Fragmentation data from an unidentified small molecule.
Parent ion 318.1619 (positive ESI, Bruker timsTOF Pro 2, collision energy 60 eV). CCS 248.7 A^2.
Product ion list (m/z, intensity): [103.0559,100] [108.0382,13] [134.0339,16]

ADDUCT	[M+H]+
FORMULA	C17H20FN3O2
SMILES	CC(C)(C)C(NC(=O)c1ccc(OC)nn1)c1ccc(F)cc1
